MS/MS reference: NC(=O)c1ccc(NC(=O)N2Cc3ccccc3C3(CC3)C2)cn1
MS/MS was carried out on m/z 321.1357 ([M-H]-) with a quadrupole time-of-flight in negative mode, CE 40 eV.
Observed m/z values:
M/Z: 321.135 278.129 162.031 158.097 156.082 154.066 136.052 134.035 121.042 119.025 116.051 93.046
height: 3 3 24 4 36 10 100 3 32 77 4 16
Ion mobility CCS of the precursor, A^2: 182.6
